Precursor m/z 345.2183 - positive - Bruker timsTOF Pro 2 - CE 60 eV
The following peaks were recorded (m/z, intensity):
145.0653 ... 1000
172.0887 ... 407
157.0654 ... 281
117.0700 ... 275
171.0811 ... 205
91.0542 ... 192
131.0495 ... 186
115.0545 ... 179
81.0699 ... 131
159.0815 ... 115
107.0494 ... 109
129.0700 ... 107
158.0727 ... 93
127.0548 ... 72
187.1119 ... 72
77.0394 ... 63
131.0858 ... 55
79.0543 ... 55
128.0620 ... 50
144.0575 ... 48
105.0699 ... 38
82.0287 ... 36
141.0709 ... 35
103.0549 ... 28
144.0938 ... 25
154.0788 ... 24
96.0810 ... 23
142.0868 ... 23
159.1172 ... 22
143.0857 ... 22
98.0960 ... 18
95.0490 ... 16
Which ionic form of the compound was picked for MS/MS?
[M+H]+
Neutral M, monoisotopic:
344.2100
Which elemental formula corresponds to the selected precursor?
C20H29N2O3+
Base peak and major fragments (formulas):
172.0887 C12H12O+, 171.0811 C12H11O+, 145.0653 C10H9O+, 131.0495 C9H7O+, 117.0700 C9H9+, 115.0545 C9H7+, 91.0542 C7H7+, 81.0699 C6H9+
Formula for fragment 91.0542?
C7H7+
From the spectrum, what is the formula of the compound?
C20H28N2O3
Please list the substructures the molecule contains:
alcohol, urea, benzene ring, pyrrolidine, furan
Structure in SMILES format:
CC(C)C(NC(=O)N1CC(C)C(CO)C1)c1oc2ccccc2c1C
Structure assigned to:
(3S,4S)-3-(hydroxymethyl)-4-methyl-N-[2-methyl-1-(3-methyl-1-benzofuran-2-yl)propyl]pyrrolidine-1-carboxamide
